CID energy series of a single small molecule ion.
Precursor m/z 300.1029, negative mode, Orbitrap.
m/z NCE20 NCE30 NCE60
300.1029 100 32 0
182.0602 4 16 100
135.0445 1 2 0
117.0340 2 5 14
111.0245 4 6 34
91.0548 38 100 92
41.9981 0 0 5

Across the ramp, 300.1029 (C20H14NO2-) is the base peak at the low end and 182.0602 (C12H8NO-) at the high end.
Anyone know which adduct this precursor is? [M-H]-. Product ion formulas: 182.0602 C12H8NO-, 117.0340 C8H5O-, 91.0548 C7H7-. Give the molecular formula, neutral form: C20H15NO2. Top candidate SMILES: O=C(Cc1ccccc1)Nc1ccc2c(c1)oc1ccccc12.
